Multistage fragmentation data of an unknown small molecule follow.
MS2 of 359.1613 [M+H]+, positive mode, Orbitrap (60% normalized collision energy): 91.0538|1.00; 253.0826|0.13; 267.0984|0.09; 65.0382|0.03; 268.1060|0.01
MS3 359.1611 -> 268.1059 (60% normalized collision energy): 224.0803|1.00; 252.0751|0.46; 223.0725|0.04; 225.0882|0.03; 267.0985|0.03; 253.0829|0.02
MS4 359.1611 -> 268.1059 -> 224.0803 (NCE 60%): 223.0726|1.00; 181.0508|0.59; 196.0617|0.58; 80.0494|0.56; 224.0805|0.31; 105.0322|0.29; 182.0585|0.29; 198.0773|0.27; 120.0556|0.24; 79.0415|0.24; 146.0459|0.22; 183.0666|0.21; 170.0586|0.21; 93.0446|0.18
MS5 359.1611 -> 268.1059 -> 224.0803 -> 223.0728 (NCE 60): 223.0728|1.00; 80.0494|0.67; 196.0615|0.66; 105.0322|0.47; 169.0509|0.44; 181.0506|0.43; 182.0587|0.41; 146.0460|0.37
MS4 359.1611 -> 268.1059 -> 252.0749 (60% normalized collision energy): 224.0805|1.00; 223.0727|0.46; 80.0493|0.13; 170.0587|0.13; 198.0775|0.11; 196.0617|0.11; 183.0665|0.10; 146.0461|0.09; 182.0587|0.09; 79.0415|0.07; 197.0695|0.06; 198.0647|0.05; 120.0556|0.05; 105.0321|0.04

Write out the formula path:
C20H19N6O+ -(C7H7)-> C13H12N6O+ -(C2H4O)-> C11H8N6+ -(H)-> C11H7N6+
C20H19N6O+ -(C7H7)-> C13H12N6O+ -(CH4)-> C12H8N6O+
formula: C20H18N6O
smiles: COc1ccc(Nc2nc(NCc3ccccc3)c3nccnc3n2)cc1
